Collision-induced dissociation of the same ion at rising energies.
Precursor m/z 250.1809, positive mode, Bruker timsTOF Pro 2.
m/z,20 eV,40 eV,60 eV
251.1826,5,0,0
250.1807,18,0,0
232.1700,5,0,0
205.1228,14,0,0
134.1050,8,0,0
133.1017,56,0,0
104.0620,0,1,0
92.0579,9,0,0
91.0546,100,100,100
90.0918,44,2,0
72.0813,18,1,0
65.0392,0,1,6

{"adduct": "[M+H]+", "fragments": "205.1228 C13H17O2+, 133.1017 C10H13+, 91.0546 C7H7+, 90.0918 C4H12NO+, 72.0813 C4H10N+", "formula": "C15H23NO2", "name": "N-ethyl-N-(2-hydroxyethyl)-2-phenylpentanamide", "smiles": "C(O)CN(CC)C(=O)C(CCC)c1ccccc1"}
